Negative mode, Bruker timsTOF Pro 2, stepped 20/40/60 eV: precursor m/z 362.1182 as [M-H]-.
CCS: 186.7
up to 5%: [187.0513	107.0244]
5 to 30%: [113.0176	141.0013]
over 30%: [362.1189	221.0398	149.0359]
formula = C17H21N3O4S
fragments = 221.0398 C10H9N2O2S-; 113.0176 C4H5N2S-
groups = amide, furan, thiazole
smiles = Cc1occc1C(=O)Nc1nc(CC(=O)NC(C)C2CCOC2)cs1
name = 2-methyl-N-[4-({[1-(oxolan-3-yl)ethyl]carbamoyl}methyl)-1,3-thiazol-2-yl]furan-3-carboxamide
